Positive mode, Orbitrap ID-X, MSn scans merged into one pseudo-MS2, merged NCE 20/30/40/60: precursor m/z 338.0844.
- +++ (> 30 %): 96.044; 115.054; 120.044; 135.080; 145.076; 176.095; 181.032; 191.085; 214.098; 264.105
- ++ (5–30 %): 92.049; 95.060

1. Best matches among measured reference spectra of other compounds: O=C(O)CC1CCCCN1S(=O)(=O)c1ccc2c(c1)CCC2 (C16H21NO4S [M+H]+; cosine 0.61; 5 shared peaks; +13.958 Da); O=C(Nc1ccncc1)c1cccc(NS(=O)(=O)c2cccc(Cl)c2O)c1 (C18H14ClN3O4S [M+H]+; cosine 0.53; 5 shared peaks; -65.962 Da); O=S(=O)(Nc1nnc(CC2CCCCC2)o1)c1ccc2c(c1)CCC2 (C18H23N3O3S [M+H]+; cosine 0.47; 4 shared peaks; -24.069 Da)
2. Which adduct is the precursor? [M+H]+
3. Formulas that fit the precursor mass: C11H19N3O5S2 (+1.5 ppm), C8H15ClF3N5O4 (+1.9 ppm), C9H11ClF3N9 (-2.0 ppm), C16H16FNO4S (-3.8 ppm), C10H15N3O10 (+4.1 ppm); 42 CHNOPSFCl formulas within 5 ppm
4. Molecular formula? C11H19N3O5S2
5. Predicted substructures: sulfonamide, piperazine
6. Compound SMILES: Cc1cc(CS(=O)(=O)N2CCN(S(C)(=O)=O)C(C)C2)on1
